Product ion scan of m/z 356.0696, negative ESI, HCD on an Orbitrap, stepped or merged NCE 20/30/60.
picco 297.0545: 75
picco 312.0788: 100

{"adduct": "[M-H]-", "formula": "C19H16ClNO4", "fragments": "312.0788 C18H15ClNO2-", "neutral_losses": "CO2 (carbon dioxide) to 312.0788", "class": "Organoheterocyclic compounds > Indoles and derivatives > Benzoylindoles", "np_class": "Alkaloids; Tryptophan alkaloids; Carboline alkaloids", "smiles": "COc1ccc2c(c1)c(CC(=O)O)c(C)n2C(=O)c1ccc(Cl)cc1", "name": "indomethacin", "reported_from": "Penicillium purpurogenum, Penicillium chrysogenum"}
